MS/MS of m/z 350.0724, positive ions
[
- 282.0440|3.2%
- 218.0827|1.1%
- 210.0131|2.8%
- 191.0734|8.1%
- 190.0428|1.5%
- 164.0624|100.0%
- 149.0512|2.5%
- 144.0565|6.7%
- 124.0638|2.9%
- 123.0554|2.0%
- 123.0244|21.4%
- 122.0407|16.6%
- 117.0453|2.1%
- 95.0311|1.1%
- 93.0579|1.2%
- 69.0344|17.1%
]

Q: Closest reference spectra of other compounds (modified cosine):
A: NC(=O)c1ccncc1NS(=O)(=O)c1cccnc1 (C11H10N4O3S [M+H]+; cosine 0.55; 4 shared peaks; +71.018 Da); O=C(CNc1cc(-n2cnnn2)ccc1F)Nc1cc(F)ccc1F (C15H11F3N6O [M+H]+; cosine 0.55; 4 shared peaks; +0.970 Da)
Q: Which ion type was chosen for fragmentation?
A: [M+H]+
Q: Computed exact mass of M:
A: 349.0645
Q: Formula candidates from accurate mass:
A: C14H12FN5O3S (+1.8 ppm), C12H19Cl2F2NO4 (-2.3 ppm), C17H11N5O2S (+5.1 ppm); 105 CHNOPSFCl formulas within 10 ppm
Q: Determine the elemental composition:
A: C14H12FN5O3S
Q: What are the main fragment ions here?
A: 282.0440 C13H8N5OS+, 164.0624 C8H7FN3+
Q: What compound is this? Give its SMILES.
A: O=S(=O)(Cc1noc(C2CC2)n1)c1nnc(-c2ccccc2F)[nH]1
Q: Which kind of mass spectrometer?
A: Bruker timsTOF Pro 2
Q: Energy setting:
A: 40 eV
Q: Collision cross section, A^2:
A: 176.8
